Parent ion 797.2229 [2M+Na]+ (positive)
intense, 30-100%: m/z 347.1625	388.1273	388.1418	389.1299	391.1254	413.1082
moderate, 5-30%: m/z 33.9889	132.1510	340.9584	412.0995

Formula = C20H19ClFN3O2
Smiles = Cn1c(=O)n(CC(=O)N(Cc2c(F)cccc2Cl)C2CC2)c2ccccc21
Instrument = Bruker timsTOF Pro 2
Collision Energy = 20 eV
Ccs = 256.2
